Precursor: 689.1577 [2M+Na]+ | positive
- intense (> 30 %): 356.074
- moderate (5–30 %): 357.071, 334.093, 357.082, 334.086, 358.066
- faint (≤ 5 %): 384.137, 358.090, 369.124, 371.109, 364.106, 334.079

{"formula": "C14H17F2NO4S", "instrument": "Bruker timsTOF Pro 2", "collision_energy": "20 eV", "ccs": "246.3"}
